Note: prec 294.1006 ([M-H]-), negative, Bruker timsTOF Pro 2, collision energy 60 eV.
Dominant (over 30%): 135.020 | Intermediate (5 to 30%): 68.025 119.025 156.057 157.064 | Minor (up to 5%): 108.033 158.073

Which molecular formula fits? C15H13N5O2. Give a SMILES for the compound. Cc1cc(C(=O)Nc2cnccc2O)ccc1-n1cncn1. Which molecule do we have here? N-(4-hydroxypyridin-3-yl)-3-methyl-4-(1H-1,2,4-triazol-1-yl)benzamide.
